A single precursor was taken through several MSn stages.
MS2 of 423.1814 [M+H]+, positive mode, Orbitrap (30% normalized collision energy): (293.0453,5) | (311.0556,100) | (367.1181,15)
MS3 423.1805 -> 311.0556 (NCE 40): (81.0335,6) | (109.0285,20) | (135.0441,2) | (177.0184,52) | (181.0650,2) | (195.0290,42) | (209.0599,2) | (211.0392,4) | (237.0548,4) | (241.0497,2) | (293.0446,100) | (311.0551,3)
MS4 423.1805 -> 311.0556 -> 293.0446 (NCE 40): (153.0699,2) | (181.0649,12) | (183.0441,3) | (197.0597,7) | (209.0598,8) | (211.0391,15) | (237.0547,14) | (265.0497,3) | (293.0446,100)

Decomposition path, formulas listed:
C25H27O6+ -(C8H16)-> C17H11O6+ -(H2O)-> C17H9O5+
- Formula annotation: C25H26O6
- Likely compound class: Phenylpropanoids and polyketides > Isoflavonoids > Isoflavans
- Natural-product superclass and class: Shikimates and Phenylpropanoids; Isoflavonoids
- Annotated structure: C(C)(C)=CCc1c(O)c(CC=C(C)C)c(O)c2c(=O)c(-c3ccc(O)cc3O)coc12
- What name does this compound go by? 8-prenylluteone
